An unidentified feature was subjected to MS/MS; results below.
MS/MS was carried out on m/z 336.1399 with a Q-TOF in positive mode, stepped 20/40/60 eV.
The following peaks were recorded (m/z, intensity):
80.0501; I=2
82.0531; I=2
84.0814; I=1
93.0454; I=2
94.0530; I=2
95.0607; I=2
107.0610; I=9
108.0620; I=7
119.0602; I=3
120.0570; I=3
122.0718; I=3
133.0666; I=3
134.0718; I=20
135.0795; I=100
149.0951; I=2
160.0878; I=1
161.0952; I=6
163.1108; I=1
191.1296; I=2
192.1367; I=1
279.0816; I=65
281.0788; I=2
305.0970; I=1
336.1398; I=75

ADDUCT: [M+H]+
PRECURSOR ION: C16H20ClFN5+
FRAGMENTS: 279.0816 C13H13ClFN4+, 161.0952 C9H11N3+, 135.0795 C7H9N3+, 134.0718 C7H8N3+, 122.0718 C6H8N3+
FORMULA: C16H19ClFN5
RDBE: 9
GROUPS: tertiary amine, aniline nitrogen, benzene ring, piperazine, pyrimidine, aryl fluoride, aryl chloride
NAME: 4-chloro-3-fluoro-N-{[2-(4-methylpiperazin-1-yl)pyrimidin-5-yl]methyl}aniline
SMILES: CN1CCN(c2ncc(CNc3ccc(Cl)c(F)c3)cn2)CC1
